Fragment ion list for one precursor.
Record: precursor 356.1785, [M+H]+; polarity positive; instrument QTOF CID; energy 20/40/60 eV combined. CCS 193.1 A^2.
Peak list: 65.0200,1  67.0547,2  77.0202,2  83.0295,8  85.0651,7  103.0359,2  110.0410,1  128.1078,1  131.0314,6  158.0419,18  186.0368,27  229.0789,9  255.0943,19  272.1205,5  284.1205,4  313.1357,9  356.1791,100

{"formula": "C17H23F2N3O3", "smiles": "O=C(c1ccnc(OCC(F)F)c1)N1CCN(CC2CCCO2)CC1"}
